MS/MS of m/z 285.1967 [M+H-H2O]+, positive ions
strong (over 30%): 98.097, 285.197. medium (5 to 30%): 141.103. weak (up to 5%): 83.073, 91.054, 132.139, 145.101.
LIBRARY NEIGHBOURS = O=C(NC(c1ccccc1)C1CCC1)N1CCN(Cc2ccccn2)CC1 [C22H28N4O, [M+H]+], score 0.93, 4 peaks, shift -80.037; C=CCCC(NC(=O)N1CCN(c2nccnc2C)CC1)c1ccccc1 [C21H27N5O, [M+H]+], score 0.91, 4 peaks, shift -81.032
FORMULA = C18H26N2O2
SMILES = CN(CC(O)C1CC1)C(=O)NCC1(c2ccccc2)CCC1
INSTRUMENT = Bruker timsTOF Pro 2
COLLISION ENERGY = 20 eV
CCS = 168.3
